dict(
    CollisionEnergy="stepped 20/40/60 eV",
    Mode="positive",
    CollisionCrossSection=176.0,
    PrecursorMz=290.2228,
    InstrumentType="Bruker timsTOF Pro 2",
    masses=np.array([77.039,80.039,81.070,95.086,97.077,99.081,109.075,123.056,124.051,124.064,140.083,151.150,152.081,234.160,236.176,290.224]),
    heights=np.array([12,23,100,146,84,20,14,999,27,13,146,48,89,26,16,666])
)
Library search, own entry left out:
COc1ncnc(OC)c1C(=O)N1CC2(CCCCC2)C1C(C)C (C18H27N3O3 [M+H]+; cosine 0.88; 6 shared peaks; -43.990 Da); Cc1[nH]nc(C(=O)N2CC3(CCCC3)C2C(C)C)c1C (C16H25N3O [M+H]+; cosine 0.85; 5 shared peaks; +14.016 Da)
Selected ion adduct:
[M+H-H2O]+
Which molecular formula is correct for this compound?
C17H29N3O2
Q: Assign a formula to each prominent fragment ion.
152.081 C7H10N3O+; 140.083 C6H10N3O+; 123.056 C6H7N2O+; 95.086 C7H11+; 81.070 C6H9+
What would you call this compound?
N-[(4-tert-butyl-1-hydroxycyclohexyl)methyl]-1,3-dimethyl-1H-pyrazole-5-carboxamide
Proposed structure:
Cc1cc(C(=O)NCC2(O)CCC(C(C)(C)C)CC2)n(C)n1
